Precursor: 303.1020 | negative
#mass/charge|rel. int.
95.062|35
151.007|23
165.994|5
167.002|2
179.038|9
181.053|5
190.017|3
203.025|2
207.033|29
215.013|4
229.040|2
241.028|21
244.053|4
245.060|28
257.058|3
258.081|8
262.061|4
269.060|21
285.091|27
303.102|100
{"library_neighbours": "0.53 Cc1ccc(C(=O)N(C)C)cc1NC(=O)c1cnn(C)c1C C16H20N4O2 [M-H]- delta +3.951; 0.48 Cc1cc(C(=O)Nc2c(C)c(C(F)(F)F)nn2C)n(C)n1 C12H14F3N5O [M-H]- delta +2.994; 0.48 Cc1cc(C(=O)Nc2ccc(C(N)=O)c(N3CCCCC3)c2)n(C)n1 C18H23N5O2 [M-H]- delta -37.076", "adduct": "[M-H]-", "neutral_mass": "304.1091", "formula": "C15H17ClN4O", "smiles": "CCn1cc(C(=O)Nc2cc(Cl)ccc2NC2CC2)cn1", "instrument": "Bruker timsTOF Pro 2", "collision_energy": "20 eV", "ccs": "177.9"}
